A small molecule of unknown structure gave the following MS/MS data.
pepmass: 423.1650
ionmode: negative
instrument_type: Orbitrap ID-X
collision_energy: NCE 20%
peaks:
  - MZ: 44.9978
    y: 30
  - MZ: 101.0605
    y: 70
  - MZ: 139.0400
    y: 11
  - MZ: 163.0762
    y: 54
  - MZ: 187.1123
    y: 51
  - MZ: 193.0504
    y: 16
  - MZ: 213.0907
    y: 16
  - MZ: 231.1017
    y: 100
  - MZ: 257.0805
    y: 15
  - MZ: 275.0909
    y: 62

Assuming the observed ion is [M+HCOO]-, M is 423.1650 - 44.9982 = 378.1668 Da.
Against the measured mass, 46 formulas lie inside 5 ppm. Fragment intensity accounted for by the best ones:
C19H21F3N4O +0.1 ppm, 100%
C17H18N10O +0.8 ppm, 100%
C21H27FO3S +0.8 ppm, 100%
C20H26O7 -2.8 ppm, 100%
C16H22N6O5 +4.3 ppm, 100%
Equal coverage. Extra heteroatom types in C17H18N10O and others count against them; C20H26O7 stands (-2.8 ppm, RDBE 8).
Proposed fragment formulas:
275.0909 C15H15O5-, loss of C6H12O4
257.0805 C15H13O4-, loss of C6H14O5
231.1017 C14H15O3-, loss of C7H12O6
213.0907 C14H13O2-, loss of C7H14O7
193.0504 C10H9O4-, loss of C11H18O5
187.1123 C13H15O-, loss of C8H12O8
163.0762 C10H11O2-, loss of C11H16O7
101.0605 C5H9O2-, loss of C16H18O7
44.9978 CHO2-, loss of C20H26O7
Pieces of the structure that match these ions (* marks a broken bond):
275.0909 *C1C2OC(=O)C(=C)C2CC(=O)C(C)C1(O)C(=O)C=CC
257.0805 *C1C2OC(=O)C(=C)C2CC(=O)C(C)C1(*)C(=O)C=CC
101.0605 *OC(=O)C(C)CC
In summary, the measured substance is C1(O)(C(=O)C=CC)C(C)C(=O)CC2C(=C)C(=O)OC2C1OC(=O)C(C)CC, of composition C20H26O7.
Isomers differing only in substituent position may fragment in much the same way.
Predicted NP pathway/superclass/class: Terpenoids / Sesquiterpenoids
Organisms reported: Ratibida columnifera
